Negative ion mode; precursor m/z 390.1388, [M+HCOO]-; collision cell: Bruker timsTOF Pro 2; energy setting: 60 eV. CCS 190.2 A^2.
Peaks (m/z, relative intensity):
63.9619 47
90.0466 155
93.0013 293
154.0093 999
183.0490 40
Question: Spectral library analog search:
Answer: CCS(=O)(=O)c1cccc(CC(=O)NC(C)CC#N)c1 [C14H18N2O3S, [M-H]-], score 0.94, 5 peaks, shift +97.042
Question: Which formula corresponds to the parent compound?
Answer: C19H23NO3S
Question: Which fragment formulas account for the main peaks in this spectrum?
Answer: 154.0093 C7H6O2S-; 93.0013 C2H5O2S-; 90.0466 C7H6-
Question: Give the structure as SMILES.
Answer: O=S(=O)(CC)c1cccc(CC(=O)NCc2ccc(CC)cc2)c1
